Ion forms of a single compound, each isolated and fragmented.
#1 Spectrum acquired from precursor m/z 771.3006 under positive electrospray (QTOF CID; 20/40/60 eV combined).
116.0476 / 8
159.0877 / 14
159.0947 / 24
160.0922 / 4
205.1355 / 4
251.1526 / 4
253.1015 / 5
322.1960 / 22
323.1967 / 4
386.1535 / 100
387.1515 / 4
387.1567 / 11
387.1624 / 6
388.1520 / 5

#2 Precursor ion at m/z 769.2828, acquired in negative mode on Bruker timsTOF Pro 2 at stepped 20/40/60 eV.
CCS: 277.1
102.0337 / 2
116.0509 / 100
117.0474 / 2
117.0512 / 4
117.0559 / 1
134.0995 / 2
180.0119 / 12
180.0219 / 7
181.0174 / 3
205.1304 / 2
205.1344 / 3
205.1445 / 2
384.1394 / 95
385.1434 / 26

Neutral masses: 385.1467 from 771.3006 as [2M+H]+; 385.1450 from 769.2828 as [2M-H]-.
Formula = C20H23N3O3S
Fragments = from the [2M-H]- precursor, 205.1344 C12H17N2O-; 180.0119 C8H6NO2S-; 116.0509 C8H6N-
Name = 2-[N-methyl(4-cyanophenyl)methanesulfonamido]-N-(2,4,6-trimethylphenyl)acetamide
Smiles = Cc1cc(C)c(NC(=O)CN(C)S(=O)(=O)Cc2ccc(C#N)cc2)c(C)c1
